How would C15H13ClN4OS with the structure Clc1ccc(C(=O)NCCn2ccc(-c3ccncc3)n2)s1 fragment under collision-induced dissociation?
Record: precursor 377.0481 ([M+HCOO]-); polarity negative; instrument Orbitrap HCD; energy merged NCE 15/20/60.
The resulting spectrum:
strong (>30%): 116.9564 144.0559 331.0421
medium (5-30%): 80.9798 213.0772
weak (<5%): 41.9980 44.9977
